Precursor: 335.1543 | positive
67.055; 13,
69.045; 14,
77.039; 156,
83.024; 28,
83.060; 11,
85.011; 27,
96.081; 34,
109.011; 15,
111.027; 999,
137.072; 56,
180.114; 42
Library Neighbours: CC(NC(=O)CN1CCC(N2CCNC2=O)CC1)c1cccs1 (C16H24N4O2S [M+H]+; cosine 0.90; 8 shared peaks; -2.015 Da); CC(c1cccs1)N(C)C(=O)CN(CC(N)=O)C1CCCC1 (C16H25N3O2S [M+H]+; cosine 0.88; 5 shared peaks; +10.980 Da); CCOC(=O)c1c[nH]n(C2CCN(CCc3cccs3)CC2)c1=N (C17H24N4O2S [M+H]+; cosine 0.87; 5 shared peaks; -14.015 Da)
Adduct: [M+H]+
Formula: C16H22N4O2S
Precursor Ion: C16H23N4O2S+
Fragments: 180.114 C9H14N3O+; 137.072 C7H9N2O+; 111.027 C6H7S+; 96.081 C6H10N+; 77.039 C6H5+
Smiles: Cc1noc(C2CCN(CC(=O)NC(C)c3cccs3)CC2)n1
Instrument: Bruker timsTOF Pro 2
Collision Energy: 60 eV
Ccs: 185.5
